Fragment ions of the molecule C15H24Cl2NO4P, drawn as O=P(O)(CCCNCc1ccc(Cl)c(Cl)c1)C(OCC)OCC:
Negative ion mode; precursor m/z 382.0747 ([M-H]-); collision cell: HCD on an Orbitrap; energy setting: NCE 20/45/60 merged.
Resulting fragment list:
44.9978  2; 62.9637  69; 280.0055  5; 382.0730  100
